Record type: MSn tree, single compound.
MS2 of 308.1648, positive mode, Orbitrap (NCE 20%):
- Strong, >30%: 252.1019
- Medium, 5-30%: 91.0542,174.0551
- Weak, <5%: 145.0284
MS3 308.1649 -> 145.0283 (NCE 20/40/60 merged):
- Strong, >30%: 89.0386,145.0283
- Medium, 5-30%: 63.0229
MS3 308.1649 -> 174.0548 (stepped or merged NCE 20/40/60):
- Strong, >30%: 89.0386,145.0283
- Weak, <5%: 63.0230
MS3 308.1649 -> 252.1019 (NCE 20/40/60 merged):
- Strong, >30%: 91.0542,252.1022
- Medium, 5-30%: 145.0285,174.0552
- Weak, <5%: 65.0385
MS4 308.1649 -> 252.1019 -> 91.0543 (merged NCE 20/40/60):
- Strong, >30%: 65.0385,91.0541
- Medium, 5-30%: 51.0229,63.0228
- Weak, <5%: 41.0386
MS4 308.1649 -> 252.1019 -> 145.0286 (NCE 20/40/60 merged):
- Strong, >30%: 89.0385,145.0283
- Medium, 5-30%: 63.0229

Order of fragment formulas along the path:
C20H22NO2+ -(C11H17N)-> C9H5O2+
C20H22NO2+ -(C10H14)-> C10H8NO2+
C20H22NO2+ -(C4H8)-> C16H14NO2+ -(C9H7NO2)-> C7H7+
C20H22NO2+ -(C4H8)-> C16H14NO2+ -(C7H9N)-> C9H5O2+
{"adduct": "[M+H]+", "formula": "C20H21NO2", "smiles": "CC(C)(C)N(Cc1ccccc1)C(=O)c1cc2ccccc2o1"}
